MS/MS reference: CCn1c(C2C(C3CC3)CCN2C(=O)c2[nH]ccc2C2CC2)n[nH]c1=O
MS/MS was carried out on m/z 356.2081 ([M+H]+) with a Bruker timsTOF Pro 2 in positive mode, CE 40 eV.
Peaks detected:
223.156 / 0.09 C11H19N4O+, 134.061 / 0.06 C8H8NO+, 114.067 / 0.15 C4H8N3O+, 110.097 / 1.00 C7H12N+, 106.066 / 0.83 C7H8N+, 86.036 / 0.03 C2H4N3O+, 81.071 / 0.04 C6H9+, 79.055 / 0.13 C6H7+, 77.040 / 0.06 C6H5+, 68.051 / 0.03 C4H6N+
CCS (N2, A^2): 184.8
